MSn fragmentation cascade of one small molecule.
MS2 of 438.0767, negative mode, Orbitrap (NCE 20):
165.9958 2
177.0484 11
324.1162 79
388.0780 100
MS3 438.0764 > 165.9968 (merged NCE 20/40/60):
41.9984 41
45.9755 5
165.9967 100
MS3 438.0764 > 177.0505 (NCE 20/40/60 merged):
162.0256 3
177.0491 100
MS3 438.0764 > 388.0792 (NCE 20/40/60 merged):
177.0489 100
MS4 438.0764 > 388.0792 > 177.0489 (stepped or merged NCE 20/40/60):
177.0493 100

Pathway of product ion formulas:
C19H18F2N3O3S2- -(C12H14F2N2OS)-> C7H4NO2S-
C19H18F2N3O3S2- -(CF2)-> C18H18N3O3S2- -(C9H9NO3S)-> C9H9N2S-
adduct	[M-H]-
formula	C19H19F2N3O3S2
smiles	Cc1nn(CCNC(=O)c2ccccc2S(=O)(=O)C(F)F)c(C)c1-c1ccsc1
